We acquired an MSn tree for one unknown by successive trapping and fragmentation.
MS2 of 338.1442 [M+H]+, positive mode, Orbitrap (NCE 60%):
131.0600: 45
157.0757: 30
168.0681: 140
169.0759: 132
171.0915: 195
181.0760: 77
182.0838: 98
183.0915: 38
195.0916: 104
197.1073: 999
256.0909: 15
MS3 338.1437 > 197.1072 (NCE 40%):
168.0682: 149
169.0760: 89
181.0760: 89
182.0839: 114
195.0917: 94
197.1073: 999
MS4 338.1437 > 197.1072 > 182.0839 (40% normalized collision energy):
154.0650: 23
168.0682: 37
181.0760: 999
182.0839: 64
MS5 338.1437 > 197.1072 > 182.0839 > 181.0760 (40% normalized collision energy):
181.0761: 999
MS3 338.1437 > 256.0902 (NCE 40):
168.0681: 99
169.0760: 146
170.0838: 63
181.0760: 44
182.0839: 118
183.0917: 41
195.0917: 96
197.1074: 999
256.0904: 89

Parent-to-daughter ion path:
C18H20N5S+ -(C5H7N3S)-> C13H13N2+ -(CH3)-> C12H10N2+ -(H)-> C12H9N2+
{"formula": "C18H19N5S", "smiles": "c1cnc2nc(C3CCN(c4nnc(C5CC5)s4)CC3)ccc2c1"}
